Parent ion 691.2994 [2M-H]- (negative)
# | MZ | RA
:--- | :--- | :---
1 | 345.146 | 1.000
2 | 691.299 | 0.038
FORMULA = C18H22N2O5
INSTRUMENT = Bruker timsTOF Pro 2
COLLISION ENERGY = 20 eV
CCS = 250.7
